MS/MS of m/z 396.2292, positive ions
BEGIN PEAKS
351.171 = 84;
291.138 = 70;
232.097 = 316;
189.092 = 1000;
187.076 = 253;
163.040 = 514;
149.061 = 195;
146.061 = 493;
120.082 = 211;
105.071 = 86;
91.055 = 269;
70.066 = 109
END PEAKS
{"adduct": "[M+H]+", "formula": "C23H29N3O3", "fragments": "232.097 C13H14NO3+; 189.092 C12H13O2+; 187.076 C12H11O2+; 149.061 C9H9O2+; 146.061 C9H8NO+; 120.082 C8H10N+; 91.055 C7H7+; 70.066 C4H8N+", "smiles": "C(c1ccc(CNC(=O)N2CCCC2c2cccc3c2OCCO3)cc1)N(C)C", "instrument": "Bruker timsTOF Pro 2", "collision_energy": "40 eV", "ccs": "186.3"}
